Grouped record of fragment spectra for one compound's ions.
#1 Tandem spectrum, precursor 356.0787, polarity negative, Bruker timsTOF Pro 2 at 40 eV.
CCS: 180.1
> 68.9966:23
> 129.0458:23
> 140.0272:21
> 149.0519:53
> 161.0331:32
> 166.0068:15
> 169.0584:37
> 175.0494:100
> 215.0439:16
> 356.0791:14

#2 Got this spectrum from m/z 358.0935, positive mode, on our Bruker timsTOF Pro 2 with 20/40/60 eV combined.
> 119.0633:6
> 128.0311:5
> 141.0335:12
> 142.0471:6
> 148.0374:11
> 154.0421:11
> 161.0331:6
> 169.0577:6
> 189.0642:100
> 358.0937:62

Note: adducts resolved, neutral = 357.0860 from 356.0787 as [M-H]-; 357.0862 from 358.0935 as [M+H]+.
Formula: C16H15ClF3N3O
Fragments: from the [M+H]+ precursor, 189.0642 C8H8F3N2+; 169.0577 C8H7F2N2+; 154.0421 C8H9ClN+
Smiles: Cc1ccc(Cl)cc1NC(=O)Cn1nc(C(F)(F)F)c2c1CCC2
